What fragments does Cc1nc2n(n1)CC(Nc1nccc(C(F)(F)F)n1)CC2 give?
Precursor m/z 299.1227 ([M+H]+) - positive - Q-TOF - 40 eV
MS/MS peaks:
95.0609:8[C5H7N2+] 110.0719:11[C5H8N3+] 136.0873:100[C7H10N3+] 164.0437:9[C5H5F3N3+] 176.0439:28[C6H5F3N3+] 202.0594:70[C8H7F3N3+] 216.0747:13[C9H9F3N3+] 299.1239:9[C12H14F3N6+]
Collision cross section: 156.1
